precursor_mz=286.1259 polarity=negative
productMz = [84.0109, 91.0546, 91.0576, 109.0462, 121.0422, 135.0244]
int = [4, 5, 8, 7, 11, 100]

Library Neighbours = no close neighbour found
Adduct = [M-H]-
Candidate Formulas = C11H24Cl2FN3 (+0.2 ppm), C17H18FNO2 (+3.6 ppm), C9H17N7O4 (-3.6 ppm), C11H20F3NO4 (-4.4 ppm), C10H15F2N7O (+8.9 ppm); 23 CHNOPSFCl formulas within 10 ppm
Formula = C17H18FNO2
Smiles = O=C(Cc1ccc(F)cc1)NCC(O)Cc1ccccc1
Instrument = Bruker timsTOF Pro 2
Collision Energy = 60 eV
Ccs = 170.8
